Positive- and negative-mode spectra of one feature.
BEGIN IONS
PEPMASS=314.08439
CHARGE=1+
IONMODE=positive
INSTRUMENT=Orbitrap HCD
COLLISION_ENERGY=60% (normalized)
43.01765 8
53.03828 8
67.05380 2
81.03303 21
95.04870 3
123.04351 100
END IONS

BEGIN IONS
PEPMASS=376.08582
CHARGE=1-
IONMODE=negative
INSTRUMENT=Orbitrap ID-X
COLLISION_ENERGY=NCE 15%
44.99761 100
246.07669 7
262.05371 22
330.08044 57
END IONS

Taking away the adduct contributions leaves 331.0877 from 314.08439 as [M+H-H2O]+, 331.0876 from 376.08582 as [M+HCOO]-.
formula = C17H17NO4S
fragments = from the [M+HCOO]- precursor, 330.08044 C17H16NO4S-; 262.05371 C13H12NO3S-; 246.07669 C13H12NO4-
smiles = Cc1cc(C(=O)NCC(O)(c2ccsc2)c2ccco2)c(C)o1
